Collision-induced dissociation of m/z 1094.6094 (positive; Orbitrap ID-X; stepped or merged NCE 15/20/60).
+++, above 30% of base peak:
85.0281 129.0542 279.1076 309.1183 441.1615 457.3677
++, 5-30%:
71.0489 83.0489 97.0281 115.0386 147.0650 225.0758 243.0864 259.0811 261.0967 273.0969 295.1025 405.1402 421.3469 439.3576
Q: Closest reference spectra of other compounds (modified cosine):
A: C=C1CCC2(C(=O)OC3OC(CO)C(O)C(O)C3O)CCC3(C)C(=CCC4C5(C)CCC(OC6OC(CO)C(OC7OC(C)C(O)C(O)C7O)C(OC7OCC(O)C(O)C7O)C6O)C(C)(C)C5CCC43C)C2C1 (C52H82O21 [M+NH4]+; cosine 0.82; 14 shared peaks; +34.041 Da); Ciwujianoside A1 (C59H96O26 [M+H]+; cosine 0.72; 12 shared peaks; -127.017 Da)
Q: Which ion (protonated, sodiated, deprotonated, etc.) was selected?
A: [M+NH4]+
Q: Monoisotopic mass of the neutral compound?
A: 1076.5767
Q: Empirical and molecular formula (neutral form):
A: C53H88O22
Q: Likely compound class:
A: Triterpenoids
Q: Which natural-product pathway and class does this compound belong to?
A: Terpenoids; Triterpenoids
Q: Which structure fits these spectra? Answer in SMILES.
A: CC1OC(OC2C(OC3COC(OC4CCC5(C)C(CCC6(C)C5CCC57OCC8(CCC(C)(CO)CC85)C(O)CC67C)C4(C)C)C(OC4OC(CO)C(O)C(O)C4O)C3O)OC(CO)C(O)C2O)C(O)C(O)C1O
Q: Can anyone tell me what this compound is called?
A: ardisicrenoside A
Q: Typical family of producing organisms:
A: Primulaceae
